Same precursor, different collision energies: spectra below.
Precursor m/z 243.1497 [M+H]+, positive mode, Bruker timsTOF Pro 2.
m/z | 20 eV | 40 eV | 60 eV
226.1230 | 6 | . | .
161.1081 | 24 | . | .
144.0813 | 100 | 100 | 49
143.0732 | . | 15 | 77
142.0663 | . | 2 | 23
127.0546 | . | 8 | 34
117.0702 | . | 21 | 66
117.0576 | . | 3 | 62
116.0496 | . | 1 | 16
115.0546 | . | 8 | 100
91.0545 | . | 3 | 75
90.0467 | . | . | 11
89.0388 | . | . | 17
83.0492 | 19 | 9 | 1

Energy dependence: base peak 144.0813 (C10H10N+) at low CE -> 115.0546 (C9H7+) at high CE.
Fragmentation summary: 161.1081 C10H13N2+; 144.0813 C10H10N+; 143.0732 C10H9N+; 142.0663 C10H8N+; 127.0546 C10H7+; 117.0576 C8H7N+; 116.0496 C8H6N+; 115.0546 C9H7+. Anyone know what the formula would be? C15H18N2O. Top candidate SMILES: CC1CC1C(=O)NCCc1ccc2[nH]ccc2c1.
